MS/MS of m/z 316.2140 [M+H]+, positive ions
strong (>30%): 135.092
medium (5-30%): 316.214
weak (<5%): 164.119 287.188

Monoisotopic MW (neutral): 315.2059. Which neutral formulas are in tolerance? C9H27ClFN9 (+1.7 ppm), C17H25N5O (+2.6 ppm), C16H30ClN3O (-3.2 ppm), C11H27F2N5O3 (-4.7 ppm); 10 CHNOPSFCl formulas within 10 ppm. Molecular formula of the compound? C17H25N5O. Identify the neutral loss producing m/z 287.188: CH3N. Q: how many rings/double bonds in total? 8. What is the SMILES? CN(C)c1ccncc1CNCC1CCCOC1c1cn[nH]c1. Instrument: Bruker timsTOF Pro 2. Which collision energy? 20 eV. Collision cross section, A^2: 174.5.
